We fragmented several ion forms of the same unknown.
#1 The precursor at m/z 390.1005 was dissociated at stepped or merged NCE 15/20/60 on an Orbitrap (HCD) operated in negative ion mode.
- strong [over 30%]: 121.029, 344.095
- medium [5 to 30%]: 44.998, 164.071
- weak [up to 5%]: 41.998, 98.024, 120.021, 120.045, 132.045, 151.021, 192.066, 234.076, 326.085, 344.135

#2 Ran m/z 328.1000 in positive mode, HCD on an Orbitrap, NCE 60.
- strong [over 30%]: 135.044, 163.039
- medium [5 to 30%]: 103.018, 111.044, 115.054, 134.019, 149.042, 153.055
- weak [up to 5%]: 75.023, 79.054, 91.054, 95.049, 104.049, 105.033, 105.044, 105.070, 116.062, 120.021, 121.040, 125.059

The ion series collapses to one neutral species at 345.1023 from 390.1005 as [M+HCOO]-; 345.1033 from 328.1000 as [M+H-H2O]+.
Question: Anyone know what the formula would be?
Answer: C18H19NO4S
Question: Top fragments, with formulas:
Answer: from the [M+H-H2O]+ precursor, 163.039 C9H7O3+; 149.042 C9H9S+; 135.044 C8H7O2+; 134.019 C8H6S+; 103.018 C7H3O+
Question: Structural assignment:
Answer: C(=O)(NCC1(O)CCCc2sccc21)c1ccc(C(=O)OC)cc1
Question: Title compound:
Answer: methyl 4-{[(4-hydroxy-4,5,6,7-tetrahydro-1-benzothiophen-4-yl)methyl]carbamoyl}benzoate
